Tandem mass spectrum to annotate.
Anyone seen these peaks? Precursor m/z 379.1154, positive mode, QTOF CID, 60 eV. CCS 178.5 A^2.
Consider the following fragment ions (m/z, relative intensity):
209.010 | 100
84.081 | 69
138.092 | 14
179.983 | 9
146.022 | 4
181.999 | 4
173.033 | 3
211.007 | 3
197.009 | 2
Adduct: [M+H]+
Formula: C15H18ClF3N4O2
Name: 1-(3-{[3-chloro-5-(trifluoromethyl)pyridin-2-yl]amino}propanoyl)piperidine-2-carboxamide
Smiles: NC(=O)C1CCCCN1C(=O)CCNc1ncc(C(F)(F)F)cc1Cl
